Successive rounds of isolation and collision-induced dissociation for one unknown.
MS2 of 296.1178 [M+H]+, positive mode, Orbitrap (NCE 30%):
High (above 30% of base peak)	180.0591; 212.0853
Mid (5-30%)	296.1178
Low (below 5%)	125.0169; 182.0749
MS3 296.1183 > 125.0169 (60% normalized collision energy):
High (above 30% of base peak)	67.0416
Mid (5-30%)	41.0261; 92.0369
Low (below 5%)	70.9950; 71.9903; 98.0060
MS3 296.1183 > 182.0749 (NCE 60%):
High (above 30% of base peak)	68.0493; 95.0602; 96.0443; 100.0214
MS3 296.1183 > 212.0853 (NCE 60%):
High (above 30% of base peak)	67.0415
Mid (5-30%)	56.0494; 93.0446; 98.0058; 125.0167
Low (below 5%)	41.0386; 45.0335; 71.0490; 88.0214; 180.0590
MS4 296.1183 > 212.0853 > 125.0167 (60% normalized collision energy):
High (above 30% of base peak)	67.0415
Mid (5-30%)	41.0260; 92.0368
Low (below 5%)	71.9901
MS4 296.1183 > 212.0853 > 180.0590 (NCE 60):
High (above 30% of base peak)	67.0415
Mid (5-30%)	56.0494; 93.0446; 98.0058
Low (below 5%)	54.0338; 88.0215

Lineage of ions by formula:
C12H18N5O2S+ -(C7H13N3O2)-> C5H5N2S+
C12H18N5O2S+ -(C4H6N2O2)-> C8H12N3S+
C12H18N5O2S+ -(C3H4N2O)-> C9H14N3OS+ -(C4H9NO)-> C5H5N2S+
C12H18N5O2S+ -(C3H4N2O)-> C9H14N3OS+ -(CH4O)-> C8H10N3S+
Anyone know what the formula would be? C12H17N5O2S. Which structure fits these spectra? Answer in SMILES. CCc1nsc(N2CC(OC)CC2c2nnc(C)o2)n1.
